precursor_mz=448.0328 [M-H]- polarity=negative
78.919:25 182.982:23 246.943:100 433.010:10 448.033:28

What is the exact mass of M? 449.0409. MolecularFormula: C19H20BrN3O3S. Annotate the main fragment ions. 433.010 C18H16BrN3O3S-; 246.943 C8H8BrO2S-; 182.982 C8H8Br-; 78.919 Br-. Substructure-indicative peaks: 78.919 = bromide. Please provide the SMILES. Cc1cc(S(=O)(=O)Nc2c(C)n(C)n(-c3ccccc3)c2=O)c(C)cc1Br. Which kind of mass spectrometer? Bruker timsTOF Pro 2. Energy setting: stepped 20/40/60 eV. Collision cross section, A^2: 196.4.
